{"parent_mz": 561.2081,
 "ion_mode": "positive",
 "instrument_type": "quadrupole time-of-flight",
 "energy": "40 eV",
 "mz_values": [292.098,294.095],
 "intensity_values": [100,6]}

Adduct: [2M+Na]+
Formula: C13H19NO3S
Precursor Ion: C26H38N2NaO6S2+
